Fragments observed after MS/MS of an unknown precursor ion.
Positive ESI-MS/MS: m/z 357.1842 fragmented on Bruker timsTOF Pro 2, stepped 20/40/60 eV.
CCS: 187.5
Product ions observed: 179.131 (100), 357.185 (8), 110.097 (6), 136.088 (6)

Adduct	[M+H]+
Formula	C18H21FN6O
Smiles	Cc1cc(-c2noc(CN3CCCC(Cn4cncn4)C3)n2)ccc1F
Name	1-{[3-(4-fluoro-3-methylphenyl)-1,2,4-oxadiazol-5-yl]methyl}-3-[(1H-1,2,4-triazol-1-yl)methyl]piperidine
